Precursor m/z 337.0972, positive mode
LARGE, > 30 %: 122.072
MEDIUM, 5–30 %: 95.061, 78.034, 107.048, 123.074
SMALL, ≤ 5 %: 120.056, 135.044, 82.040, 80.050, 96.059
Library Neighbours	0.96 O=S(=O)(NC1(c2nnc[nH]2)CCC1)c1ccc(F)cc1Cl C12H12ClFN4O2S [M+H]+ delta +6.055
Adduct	[M+H]+
Candidate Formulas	C14H16N4O4S (+2.1 ppm), C10H15F2N6O3P (-3.6 ppm), C15H17N2O5P (+7.2 ppm), C14H19ClF2N2OS (+7.3 ppm); 94 CHNOPSFCl formulas within 10 ppm
Formula	C14H16N4O4S
Precursor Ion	C14H17N4O4S+
Fragments	122.072 C6H8N3+, 120.056 C6H6N3+, 107.048 C7H7O+
Smiles	COC(=O)c1cccc(S(=O)(=O)NC2(c3nnc[nH]3)CCC2)c1
Instrument	Bruker timsTOF Pro 2
Collision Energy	40 eV
Ccs	178.5
